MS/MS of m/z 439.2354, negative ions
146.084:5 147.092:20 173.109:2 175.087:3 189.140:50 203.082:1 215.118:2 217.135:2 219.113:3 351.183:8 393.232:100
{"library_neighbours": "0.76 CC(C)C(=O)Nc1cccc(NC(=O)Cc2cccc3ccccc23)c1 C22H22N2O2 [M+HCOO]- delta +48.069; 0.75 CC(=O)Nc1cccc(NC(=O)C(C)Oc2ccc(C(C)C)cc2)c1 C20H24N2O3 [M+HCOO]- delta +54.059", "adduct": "[M+HCOO]-", "candidate_formulas": "C23H30N4O2 (+0.8 ppm), C16H30N10S (-0.9 ppm), C18H31ClN8 (+3.0 ppm), C22H35ClN2O2 (-3.8 ppm), C18H36ClFN4S (+9.8 ppm); 45 CHNOPSFCl formulas within 10 ppm", "formula": "C23H30N4O2", "precursor_ion": "C24H31N4O4-", "name": "N-{[3-(dimethylcarbamoyl)phenyl]methyl}-1-[1-(propan-2-yl)-1H-pyrazol-5-yl]bicyclo[2.1.1]hexane-5-carboxamide", "smiles": "CC(C)n1nccc1C12CCC(C1)C2C(=O)NCc1cccc(C(=O)N(C)C)c1", "instrument": "Bruker timsTOF Pro 2", "collision_energy": "40 eV", "ccs": "208.4"}
